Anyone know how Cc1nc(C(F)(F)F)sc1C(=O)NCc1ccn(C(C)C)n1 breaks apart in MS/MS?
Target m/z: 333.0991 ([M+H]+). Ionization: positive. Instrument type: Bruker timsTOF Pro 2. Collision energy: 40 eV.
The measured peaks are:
81.045 100
123.092 35
193.989 6
CCS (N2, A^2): 175.7
